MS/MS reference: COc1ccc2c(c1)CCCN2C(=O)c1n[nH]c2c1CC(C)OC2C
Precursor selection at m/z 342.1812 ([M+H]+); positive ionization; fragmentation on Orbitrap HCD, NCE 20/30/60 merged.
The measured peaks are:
197.0920/100%
153.0658/42%
135.0552/37%
179.0817/21%
164.1071/21%
342.1811/21%
67.0177/20%
136.0757/8%
148.0757/6%
163.0991/4%
95.0491/4%
162.0914/3%
